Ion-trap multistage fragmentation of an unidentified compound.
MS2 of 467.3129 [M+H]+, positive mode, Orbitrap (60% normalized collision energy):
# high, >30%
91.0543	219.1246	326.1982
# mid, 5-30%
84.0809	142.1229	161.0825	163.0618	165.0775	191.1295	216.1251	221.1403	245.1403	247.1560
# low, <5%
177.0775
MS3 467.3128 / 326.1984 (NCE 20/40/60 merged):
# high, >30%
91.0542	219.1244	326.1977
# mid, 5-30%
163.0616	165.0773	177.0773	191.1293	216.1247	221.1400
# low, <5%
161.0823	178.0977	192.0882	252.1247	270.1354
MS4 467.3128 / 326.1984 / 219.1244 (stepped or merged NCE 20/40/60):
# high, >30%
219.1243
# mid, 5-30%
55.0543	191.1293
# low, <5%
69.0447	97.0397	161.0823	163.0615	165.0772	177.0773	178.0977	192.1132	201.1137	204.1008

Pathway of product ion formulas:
C26H39N6O2+, minus C8H15NO gives C18H24N5O+, minus C7H9N gives C11H15N4O+
Formula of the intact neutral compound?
C26H38N6O2
Compound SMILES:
c1cccc(CNC(=O)c2cnc(N3CCN(CC4CCCOC4)CC3)nc2NCC(C)C)c1
